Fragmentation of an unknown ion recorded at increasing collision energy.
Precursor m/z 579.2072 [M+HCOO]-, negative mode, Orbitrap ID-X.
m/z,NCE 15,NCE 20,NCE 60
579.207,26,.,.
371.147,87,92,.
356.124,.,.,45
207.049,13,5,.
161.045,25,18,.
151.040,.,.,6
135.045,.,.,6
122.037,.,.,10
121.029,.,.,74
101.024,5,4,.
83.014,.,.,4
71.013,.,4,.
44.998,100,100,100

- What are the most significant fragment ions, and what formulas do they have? 371.147 C21H23O6-, 356.124 C20H20O6-, 161.045 C6H9O5-, 121.029 C7H5O2-, 44.998 CHO2-
- Neutral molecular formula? C27H34O11
- Ontology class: Lignan glycosides
- SMILES: COc1ccc(C2OCC3C(c4ccc(OC5OC(CO)C(O)C(O)C5O)c(OC)c4)OCC23)cc1OC
- Compound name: Phillyrin
- Family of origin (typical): Oleaceae
